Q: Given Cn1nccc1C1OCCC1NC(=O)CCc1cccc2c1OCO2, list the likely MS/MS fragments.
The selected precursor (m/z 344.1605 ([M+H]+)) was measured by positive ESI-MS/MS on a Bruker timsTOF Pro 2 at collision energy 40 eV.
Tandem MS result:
Intense [> 30 %]: 135.045 [C8H7O2+]; 138.103 [C7H12N3+]; 150.103 [C8H12N3+]; 151.088 [C8H11N2O+]; 168.114 [C8H14N3O+]. Moderate [5–30 %]: 86.061 [C4H8NO+]; 91.055 [C7H7+]; 95.061 [C5H7N2+]; 109.077 [C6H9N2+]; 123.092 [C7H11N2+]; 133.077 [C8H9N2+]; 149.061 [C9H9O2+].
CCS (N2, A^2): 174.5
